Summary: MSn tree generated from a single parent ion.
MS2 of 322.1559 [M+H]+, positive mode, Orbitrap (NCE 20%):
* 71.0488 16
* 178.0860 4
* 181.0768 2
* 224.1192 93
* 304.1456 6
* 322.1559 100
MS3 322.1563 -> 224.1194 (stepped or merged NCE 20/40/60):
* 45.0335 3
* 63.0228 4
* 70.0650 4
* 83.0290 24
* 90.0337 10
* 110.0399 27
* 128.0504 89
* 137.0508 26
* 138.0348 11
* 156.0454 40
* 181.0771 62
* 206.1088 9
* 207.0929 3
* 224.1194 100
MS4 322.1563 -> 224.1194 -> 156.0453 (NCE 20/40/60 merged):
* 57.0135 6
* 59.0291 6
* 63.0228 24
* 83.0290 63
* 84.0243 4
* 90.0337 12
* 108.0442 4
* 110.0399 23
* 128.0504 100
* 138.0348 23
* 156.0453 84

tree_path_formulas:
C16H21FN3O3+ -(C5H6O2)-> C11H15FN3O+ -(CH9FN2)-> C10H6NO+
formula	C16H20FN3O3
smiles	Cc1cnc(C(=O)N2CCN(C(=O)C3CCCO3)CC2)c(F)c1
